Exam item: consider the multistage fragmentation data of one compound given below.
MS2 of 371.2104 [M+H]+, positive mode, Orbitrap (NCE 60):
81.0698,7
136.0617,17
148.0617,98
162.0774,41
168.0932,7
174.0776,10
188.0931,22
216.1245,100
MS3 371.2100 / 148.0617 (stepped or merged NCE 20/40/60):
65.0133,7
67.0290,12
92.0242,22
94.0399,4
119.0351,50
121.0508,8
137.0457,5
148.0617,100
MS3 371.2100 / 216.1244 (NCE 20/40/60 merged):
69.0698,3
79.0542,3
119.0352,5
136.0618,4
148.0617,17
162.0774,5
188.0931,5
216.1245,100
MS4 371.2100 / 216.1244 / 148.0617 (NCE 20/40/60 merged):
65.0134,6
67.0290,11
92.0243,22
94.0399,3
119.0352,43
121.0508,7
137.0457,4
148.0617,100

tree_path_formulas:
C18H24FN8+, minus C12H18FN3 gives C6H6N5+
C18H24FN8+, minus C7H10FN3 gives C11H14N5+, minus C5H8 gives C6H6N5+
{"formula": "C18H23FN8", "smiles": "CCc1ncnc(N(C)CC2CCN(c3ncnc4nc[nH]c34)CC2)c1F"}
